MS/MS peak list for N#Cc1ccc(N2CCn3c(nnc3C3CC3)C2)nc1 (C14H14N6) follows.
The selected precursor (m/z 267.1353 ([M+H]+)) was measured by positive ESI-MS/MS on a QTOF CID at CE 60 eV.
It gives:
strong (>30%): 68.0493 103.0292 [C6H3N2+]
medium (5-30%): 76.0183 [C5H2N+] 119.0607 [C7H7N2+] 120.0557 [C6H6N3+] 144.0560 [C8H6N3+] 146.0710 [C8H8N3+]
weak (<5%): 75.0100 [C5HN+] 92.0497 105.0455 [C6H5N2+] 122.0708 [C6H8N3+] 143.0469 [C8H5N3+]
CCS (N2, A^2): 166.1
